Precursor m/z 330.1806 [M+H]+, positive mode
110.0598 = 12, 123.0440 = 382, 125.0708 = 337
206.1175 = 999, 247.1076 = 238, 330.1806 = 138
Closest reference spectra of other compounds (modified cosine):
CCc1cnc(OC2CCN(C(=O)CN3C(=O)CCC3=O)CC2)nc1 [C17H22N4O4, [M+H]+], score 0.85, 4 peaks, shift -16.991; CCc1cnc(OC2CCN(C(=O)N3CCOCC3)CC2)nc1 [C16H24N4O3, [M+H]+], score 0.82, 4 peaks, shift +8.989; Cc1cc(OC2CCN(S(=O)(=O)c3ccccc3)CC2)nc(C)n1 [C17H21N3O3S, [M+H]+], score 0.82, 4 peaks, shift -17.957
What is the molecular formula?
C18H23N3O3
Which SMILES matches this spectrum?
Cc1cc(OC2CCN(C(=O)c3cc(C)oc3C)CC2)nc(C)n1
MS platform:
Orbitrap ID-X
Energy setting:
NCE 15
